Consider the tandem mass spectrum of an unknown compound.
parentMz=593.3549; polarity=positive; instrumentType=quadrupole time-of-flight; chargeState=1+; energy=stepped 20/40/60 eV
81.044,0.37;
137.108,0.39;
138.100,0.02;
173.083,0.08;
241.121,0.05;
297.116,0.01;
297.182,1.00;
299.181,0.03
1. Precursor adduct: [2M+H]+
2. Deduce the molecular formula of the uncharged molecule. C16H20N6
3. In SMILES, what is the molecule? CC(C)(C)n1cc(CNc2nncn2-c2ccccc2)cn1
